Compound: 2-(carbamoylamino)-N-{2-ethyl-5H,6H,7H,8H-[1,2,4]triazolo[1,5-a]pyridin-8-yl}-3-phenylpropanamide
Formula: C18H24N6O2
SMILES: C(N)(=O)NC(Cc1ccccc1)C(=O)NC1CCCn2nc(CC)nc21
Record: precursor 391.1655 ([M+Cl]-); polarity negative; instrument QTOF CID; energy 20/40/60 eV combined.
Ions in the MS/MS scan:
163.0885/22[C9H11N2O-]  220.1213/181[C10H14N5O-]  295.1549/150[C17H19N4O-]  312.1816/815[C17H22N5O-]  355.1887/355[C18H23N6O2-]  391.1650/999
